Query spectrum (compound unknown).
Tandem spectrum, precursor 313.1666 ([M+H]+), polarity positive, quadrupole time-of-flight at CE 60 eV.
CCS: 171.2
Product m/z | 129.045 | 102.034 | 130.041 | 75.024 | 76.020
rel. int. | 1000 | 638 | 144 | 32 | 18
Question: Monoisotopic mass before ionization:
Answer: 312.1586
Question: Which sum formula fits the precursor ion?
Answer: C17H21N4O2+
Question: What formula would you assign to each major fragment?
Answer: 129.045 C8H5N2+
Question: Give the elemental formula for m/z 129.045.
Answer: C8H5N2+
Question: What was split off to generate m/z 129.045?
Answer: C9H16N2O2
Question: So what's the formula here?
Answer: C17H20N4O2
Question: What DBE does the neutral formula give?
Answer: 10
Question: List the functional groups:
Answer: amide, benzene ring, piperidine
Question: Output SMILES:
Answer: O=C(c1cnc2ccccc2n1)N1CCCC(CCC(N)=O)C1
